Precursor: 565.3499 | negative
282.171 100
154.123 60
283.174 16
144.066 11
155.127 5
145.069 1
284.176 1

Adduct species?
[2M-H]-
Anyone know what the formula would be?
C15H25NO4
Present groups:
carboxylic acid, amide, alcohol, piperidine
Compound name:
1-(4-cyclopentylbutanoyl)-4-hydroxypiperidine-4-carboxylic acid
Resolved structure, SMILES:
O=C(CCCC1CCCC1)N1CCC(O)(C(=O)O)CC1
Which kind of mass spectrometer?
Bruker timsTOF Pro 2
CE:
60 eV
Collision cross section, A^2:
250.3
